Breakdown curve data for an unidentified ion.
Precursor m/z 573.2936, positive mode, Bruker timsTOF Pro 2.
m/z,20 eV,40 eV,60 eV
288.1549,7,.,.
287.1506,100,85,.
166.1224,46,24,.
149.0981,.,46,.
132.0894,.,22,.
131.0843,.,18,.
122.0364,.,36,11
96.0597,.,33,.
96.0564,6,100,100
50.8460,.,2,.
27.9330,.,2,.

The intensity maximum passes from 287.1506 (C15H19N4O2+) at low energy to 96.0564 (C4H6N3+) at high energy.
- Precursor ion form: [2M+H]+
- Formula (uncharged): C15H18N4O2
- Structure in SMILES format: O=C(Nc1ccnnc1)NC(CCCO)c1ccccc1
